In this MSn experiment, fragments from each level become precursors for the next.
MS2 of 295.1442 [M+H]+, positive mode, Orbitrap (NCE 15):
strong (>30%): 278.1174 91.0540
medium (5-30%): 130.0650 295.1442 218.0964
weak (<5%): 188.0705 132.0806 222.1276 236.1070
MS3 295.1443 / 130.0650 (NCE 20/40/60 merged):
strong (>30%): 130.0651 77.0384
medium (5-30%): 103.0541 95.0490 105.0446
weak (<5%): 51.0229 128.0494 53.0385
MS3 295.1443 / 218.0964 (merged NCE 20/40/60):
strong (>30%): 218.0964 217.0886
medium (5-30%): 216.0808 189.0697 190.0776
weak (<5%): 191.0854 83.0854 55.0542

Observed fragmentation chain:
C18H19N2O2+, minus C9H11NO2 gives C9H8N+
Determine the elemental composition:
C18H18N2O2
Canonical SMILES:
NC(Cc1c[nH]c2ccccc12)C(=O)OCc1ccccc1
Compound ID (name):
L-Tryptophan benzyl ester
